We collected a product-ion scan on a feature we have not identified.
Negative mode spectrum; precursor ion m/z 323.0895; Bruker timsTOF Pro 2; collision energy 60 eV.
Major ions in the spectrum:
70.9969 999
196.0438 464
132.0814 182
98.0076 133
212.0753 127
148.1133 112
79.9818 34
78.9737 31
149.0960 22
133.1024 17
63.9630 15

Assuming [M-H]-, subtracting the adduct gives 323.0895 + 1.0073 = 324.0968 Da for the neutral.
Q: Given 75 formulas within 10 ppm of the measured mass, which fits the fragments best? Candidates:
C15H20N2O2S2 +0.5 ppm, 100%
C12H21FN2O3S2 -3.0 ppm, 100%
C12H18F2N2O4S +3.8 ppm, 100%
Candidate C15H20N2O2S2 preferred (+0.5 ppm, RDBE 7); candidates such as C12H21FN2O3S2 achieve the same coverage only with more heteroatom kinds.
Assigned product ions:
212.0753 C10H14NO2S-, loss of C5H5NS
196.0438 C9H10NO2S-, loss of C6H9NS
98.0076 C4H4NS-, loss of C11H15NO2S
79.9818 H2NO2S-, loss of C15H17NS
78.9737 HNO2S-, loss of C15H18NS
Proposed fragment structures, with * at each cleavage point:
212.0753 *NS(=O)(=O)c1ccc(C(C)(C)C)cc1
98.0076 *c1scnc1C
79.9818 *NS(*)(=O)=O
78.9737 *NS(*)(=O)=O
The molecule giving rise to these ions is Cc1ncsc1CNS(=O)(=O)c1ccc(C(C)(C)C)cc1 (C15H20N2O2S2).
